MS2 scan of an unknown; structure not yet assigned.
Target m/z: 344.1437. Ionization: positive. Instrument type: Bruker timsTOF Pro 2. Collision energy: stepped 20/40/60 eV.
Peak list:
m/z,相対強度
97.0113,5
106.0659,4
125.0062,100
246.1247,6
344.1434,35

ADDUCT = [M+H]+
NEUTRAL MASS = 343.1354
PRECURSOR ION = C18H22N3O2S+
FRAGMENTS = 246.1247 C13H16N3O2+; 125.0062 C6H5OS+; 106.0659 C7H8N+; 97.0113 C5H5S+
FORMULA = C18H21N3O2S
RDBE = 10
GROUPS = amide; pyridine; piperazine; thiophene
SMILES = CCc1ccnc(C(=O)N2CCN(C(=O)c3ccc(C)s3)CC2)c1
